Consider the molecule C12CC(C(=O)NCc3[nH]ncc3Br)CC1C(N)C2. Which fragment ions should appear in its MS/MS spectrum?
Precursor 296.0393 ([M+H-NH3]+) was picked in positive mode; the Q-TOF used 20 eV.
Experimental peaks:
296.040|1.00 <C12H15BrN3O+>
175.982|0.84 <C4H7BrN3+>
158.956|0.45 <C4H4BrN2+>
93.070|0.31 <C7H9+>
121.065|0.25 <C8H9O+>
138.092|0.23 <C8H12NO+>
201.962|0.09 <C5H5BrN3O+>
95.087|0.07 <C7H11+>
278.031|0.04 <C12H13BrN3+>
91.056|0.03 <C7H7+>
150.091|0.02 <C9H12NO+>
